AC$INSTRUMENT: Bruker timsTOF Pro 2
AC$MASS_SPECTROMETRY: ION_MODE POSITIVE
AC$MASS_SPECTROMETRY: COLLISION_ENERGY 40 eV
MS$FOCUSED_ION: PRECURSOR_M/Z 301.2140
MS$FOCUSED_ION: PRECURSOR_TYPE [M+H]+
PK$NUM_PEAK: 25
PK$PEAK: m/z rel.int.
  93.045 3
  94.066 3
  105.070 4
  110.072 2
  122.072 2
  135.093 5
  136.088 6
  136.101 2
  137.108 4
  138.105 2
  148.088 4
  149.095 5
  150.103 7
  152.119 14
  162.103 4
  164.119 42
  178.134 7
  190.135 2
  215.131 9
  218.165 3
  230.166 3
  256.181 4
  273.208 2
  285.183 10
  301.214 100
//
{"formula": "C16H24N6", "smiles": "Cc1cc(N2CCC(c3cc(N)[nH]n3)CC2)nc(C(C)C)n1"}
